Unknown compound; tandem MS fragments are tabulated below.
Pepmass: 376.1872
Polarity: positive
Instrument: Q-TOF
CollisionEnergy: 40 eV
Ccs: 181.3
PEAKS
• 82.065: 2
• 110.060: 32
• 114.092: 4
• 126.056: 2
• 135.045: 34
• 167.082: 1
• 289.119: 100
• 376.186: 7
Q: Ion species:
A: [M+H]+
Q: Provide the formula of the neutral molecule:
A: C19H25N3O5
Q: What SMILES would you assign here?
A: O=C(NCc1cccc2c1OCO2)C1CC(=O)N(CCN2CCOCC2)C1
